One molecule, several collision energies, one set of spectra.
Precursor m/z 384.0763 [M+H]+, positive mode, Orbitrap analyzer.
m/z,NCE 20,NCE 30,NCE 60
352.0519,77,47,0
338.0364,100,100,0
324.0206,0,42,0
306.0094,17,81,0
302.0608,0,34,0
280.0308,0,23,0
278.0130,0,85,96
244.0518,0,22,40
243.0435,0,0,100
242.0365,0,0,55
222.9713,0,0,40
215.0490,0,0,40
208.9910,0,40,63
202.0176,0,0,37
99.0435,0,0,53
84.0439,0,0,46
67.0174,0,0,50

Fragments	324.0206 C15H12Cl2NO3+; 306.0094 C15H10Cl2NO2+; 302.0608 C16H13ClNO3+; 280.0308 C14H12Cl2NO+; 278.0130 C14H10Cl2NO+; 244.0518 C14H11ClNO+; 242.0365 C14H9ClNO+; 222.9713 C11H5Cl2O+
Formula	C18H19Cl2NO4
Class	Organoheterocyclic compounds > Pyridines and derivatives > Hydropyridines
Smiles	CCOC(=O)C1=C(C)NC(C)=C(C(=O)OC)C1c1cccc(Cl)c1Cl
Name	felodipine
